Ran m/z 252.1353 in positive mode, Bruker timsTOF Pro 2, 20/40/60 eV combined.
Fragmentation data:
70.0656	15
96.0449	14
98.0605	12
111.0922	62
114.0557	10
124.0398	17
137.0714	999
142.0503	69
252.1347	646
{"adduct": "[M+H]+", "neutral_mass": "251.1270", "fragments": "142.0503 C6H8NO3+, 137.0714 C7H9N2O+, 111.0922 C6H11N2+", "formula": "C12H17N3O3", "rdbe": "6", "smiles": "Cc1nn(C)c(C)c1C(=O)N1CCC(C(=O)O)C1"}
